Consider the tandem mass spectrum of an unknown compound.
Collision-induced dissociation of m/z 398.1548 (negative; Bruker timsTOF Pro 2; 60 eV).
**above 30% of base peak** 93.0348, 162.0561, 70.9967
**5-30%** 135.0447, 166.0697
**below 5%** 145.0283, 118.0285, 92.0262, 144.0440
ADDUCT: [M-H]-
FORMULA: C21H25N3O3S
SMILES: N1(C(=O)c2sc(C3CCCC3)nc2C)CCN(C(=O)c2ccccc2O)CC1
